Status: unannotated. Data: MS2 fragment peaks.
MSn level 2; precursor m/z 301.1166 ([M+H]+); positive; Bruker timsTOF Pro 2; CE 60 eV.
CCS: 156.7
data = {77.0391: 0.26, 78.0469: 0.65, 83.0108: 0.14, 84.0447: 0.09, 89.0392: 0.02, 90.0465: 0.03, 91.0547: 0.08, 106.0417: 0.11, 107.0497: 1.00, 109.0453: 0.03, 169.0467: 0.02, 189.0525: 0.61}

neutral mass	300.1086
precursor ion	C14H16F3N2O2+
fragments	189.0525 C9H8F3O+; 107.0497 C7H7O+; 106.0417 C7H6O+; 91.0547 C7H7+; 84.0447 C4H6NO+; 83.0108 C2H2F3+; 78.0469 C6H6+; 77.0391 C6H5+
formula	C14H15F3N2O2
rdbe	7
smiles	Cc1ncc(CNCc2ccc(OCC(F)(F)F)cc2)o1
